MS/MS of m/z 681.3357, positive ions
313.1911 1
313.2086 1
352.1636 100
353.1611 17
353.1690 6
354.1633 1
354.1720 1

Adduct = [2M+Na]+
Formula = C18H23N3O3
Instrument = Bruker timsTOF Pro 2
Collision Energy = 20 eV
Ccs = 264.8
